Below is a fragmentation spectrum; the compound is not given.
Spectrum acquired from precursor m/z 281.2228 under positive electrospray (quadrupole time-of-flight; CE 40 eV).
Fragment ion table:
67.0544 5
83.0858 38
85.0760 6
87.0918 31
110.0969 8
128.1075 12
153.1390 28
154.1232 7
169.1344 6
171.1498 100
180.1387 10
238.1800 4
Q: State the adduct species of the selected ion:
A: [M+H]+
Q: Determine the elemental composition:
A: C16H28N2O2
Q: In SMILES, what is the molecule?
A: O=C(CC1CCCC1)N1CCN(C2CCCC2O)CC1
